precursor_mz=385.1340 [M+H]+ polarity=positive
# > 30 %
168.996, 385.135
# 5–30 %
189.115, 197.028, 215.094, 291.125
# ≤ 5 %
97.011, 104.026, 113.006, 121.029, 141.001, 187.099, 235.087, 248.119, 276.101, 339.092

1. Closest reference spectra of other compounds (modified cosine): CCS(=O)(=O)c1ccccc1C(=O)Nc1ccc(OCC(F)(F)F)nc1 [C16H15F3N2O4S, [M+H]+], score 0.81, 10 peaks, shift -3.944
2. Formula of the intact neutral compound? C19H20N4O3S
3. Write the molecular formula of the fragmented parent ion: C19H21N4O3S+
4. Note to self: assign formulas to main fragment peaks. 291.125 C17H15N4O+, 215.094 C11H11N4O+, 197.028 C9H9O3S+, 189.115 C10H13N4+, 168.996 C7H5O3S+
5. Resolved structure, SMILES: CCS(=O)(=O)c1ccccc1C(=O)Nc1cccc(-c2nnc(C)n2C)c1
6. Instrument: Bruker timsTOF Pro 2
7. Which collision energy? 20/40/60 eV combined
8. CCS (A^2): 187.4
